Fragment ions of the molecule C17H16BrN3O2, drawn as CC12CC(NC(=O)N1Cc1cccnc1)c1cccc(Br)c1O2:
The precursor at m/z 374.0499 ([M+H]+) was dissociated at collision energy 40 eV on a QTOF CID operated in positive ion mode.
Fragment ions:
92.0497;100 = C6H6N+,
94.0655;10 = C6H8N+,
108.0811;16,
132.0813;46 = C9H10N+,
133.0768;46 = C8H9N2+,
135.0557;7 = C7H7N2O+,
147.0919;7 = C9H11N2+,
149.1078;71 = C9H13N2+,
175.0868;10 = C10H11N2O+,
222.9757;23 = C10H8BrO+,
225.9502;44 = C8H5BrNO2+,
242.0009;8,
314.0190;10 = C16H13BrNO+,
318.0203;8,
331.0451;33 = C16H16BrN2O+,
374.0499;23 = C17H17BrN3O2+
Collision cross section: 169.8
